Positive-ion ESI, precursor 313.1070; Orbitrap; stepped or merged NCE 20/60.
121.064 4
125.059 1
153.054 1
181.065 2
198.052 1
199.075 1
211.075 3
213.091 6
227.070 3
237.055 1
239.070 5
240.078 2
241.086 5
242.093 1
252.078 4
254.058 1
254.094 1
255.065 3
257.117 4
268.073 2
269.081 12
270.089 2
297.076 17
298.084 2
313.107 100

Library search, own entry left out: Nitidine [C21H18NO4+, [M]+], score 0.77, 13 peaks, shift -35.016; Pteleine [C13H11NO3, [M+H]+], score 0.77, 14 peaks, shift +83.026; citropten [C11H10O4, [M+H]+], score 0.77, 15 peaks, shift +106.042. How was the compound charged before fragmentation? [M+H]+. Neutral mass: 312.0998. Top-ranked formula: C18H16O5. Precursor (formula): C18H17O5+. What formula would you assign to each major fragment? 297.076 C17H13O5+, 269.081 C16H13O4+, 252.078 C16H12O3+, 241.086 C15H13O3+, 239.070 C15H11O3+. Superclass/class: Phenylpropanoids and polyketides / Isoflavonoids. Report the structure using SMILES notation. COc1ccc(-c2coc3cc(OC)c(OC)cc3c2=O)cc1. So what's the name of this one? 4',6,7-Trimethoxyisoflavone. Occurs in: Myroxylon peruiferum.
